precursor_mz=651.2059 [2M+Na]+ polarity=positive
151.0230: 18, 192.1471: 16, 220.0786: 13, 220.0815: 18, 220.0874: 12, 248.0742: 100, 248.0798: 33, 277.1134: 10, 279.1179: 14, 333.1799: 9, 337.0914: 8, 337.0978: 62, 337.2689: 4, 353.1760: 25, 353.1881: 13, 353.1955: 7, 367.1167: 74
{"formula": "C17H18N2O2S", "precursor_ion": "C34H36N4NaO4S2+", "smiles": "Cc1cc(C(=O)Nc2ccc3c(c2)CCCC(=O)N3)sc1C", "instrument": "Bruker timsTOF Pro 2", "collision_energy": "40 eV", "ccs": "253.2"}
